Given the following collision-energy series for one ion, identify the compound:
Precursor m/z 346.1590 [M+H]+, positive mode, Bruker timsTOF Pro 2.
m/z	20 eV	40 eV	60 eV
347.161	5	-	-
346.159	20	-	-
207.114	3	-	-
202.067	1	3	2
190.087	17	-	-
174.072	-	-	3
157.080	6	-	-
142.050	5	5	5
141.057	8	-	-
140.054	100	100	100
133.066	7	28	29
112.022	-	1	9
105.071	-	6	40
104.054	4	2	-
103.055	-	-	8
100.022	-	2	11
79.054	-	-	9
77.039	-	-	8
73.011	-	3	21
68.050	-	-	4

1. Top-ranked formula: C18H23N3O2S
2. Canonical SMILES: Cc1cc(C)cc(C(=O)NCC(=O)NC(C)(C)c2nc(C)cs2)c1
3. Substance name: 2-[(3,5-dimethylphenyl)formamido]-N-[2-(4-methyl-1,3-thiazol-2-yl)propan-2-yl]acetamide
